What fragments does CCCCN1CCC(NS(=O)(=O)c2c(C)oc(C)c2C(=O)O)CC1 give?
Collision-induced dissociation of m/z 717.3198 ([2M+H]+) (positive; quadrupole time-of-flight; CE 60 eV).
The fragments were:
intense: 140.1444 [C9H18N+], 157.1708 [C9H21N2+]. moderate: 258.1320. faint: 286.0756 [C12H16NO5S+].
